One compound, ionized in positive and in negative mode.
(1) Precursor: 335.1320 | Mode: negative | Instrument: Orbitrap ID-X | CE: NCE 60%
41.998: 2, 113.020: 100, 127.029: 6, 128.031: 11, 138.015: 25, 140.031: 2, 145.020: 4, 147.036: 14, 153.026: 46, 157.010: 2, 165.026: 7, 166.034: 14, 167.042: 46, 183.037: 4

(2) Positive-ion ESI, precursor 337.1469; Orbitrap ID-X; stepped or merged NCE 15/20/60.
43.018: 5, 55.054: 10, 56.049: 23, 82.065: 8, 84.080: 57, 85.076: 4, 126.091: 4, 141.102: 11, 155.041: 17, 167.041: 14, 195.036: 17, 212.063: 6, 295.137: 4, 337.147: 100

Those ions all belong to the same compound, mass 336.1393 from 335.1320 as [M-H]-; 336.1396 from 337.1469 as [M+H]+.
{"formula": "C16H18F2N4O2", "fragments": "from the [M-H]- precursor, 167.042 C8H5F2N2-; 166.034 C8H4F2N2-; 153.026 C7H3F2N2-; 147.036 C8H4FN2-; 138.015 C7H2F2N-", "smiles": "CC(=O)N1CCC(NC(=O)Cn2cnc3cc(F)c(F)cc32)CC1"}
